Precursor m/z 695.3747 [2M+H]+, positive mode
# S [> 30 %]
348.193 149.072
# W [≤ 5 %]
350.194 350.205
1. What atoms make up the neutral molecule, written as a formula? C18H25N3O4
2. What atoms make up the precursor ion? C36H51N6O8+
3. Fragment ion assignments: 348.193 C18H26N3O4+; 149.072 C8H9N2O+
4. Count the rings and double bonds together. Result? 8
5. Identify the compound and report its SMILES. C1CC(C2CCC(C(=O)O)O2)CCN1C(=O)c1cc(C2CC2)n(C)n1
6. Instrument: Bruker timsTOF Pro 2
7. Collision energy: 20/40/60 eV combined
